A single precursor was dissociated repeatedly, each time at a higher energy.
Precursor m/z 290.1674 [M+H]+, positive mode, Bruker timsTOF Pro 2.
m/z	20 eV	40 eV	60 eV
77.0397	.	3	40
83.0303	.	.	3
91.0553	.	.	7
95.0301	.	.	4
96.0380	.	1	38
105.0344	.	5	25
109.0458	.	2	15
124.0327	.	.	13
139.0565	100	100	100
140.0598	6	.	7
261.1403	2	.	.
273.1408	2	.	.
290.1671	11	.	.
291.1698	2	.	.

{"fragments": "139.0565 C8H8FO+, 109.0458 C7H6F+, 105.0344 C7H5O+, 96.0380 C6H5F+", "formula": "C16H20FN3O", "smiles": "COc1ccc(CN2CCCC2c2cnn(C)c2)cc1F", "name": "4-{1-[(3-fluoro-4-methoxyphenyl)methyl]pyrrolidin-2-yl}-1-methyl-1H-pyrazole"}
